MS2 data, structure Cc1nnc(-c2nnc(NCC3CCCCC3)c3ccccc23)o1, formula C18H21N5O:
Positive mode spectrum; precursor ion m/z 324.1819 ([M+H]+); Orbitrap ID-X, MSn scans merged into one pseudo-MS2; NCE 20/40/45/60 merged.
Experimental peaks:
mz,intensity,formula
51.0229,21,C4H3+
55.0541,30,C4H7+
63.0228,35,
64.0181,38,
75.0228,31,
90.0337,50,
102.0337,20,
117.0446,36,
120.0442,15,
129.0445,79,C8H5N2+
130.0398,39,
131.0602,20,C8H7N2+
144.0554,100,C8H6N3+
158.0711,50,C9H8N3+
228.0879,24,C11H10N5O+
324.1817,65,C18H22N5O+
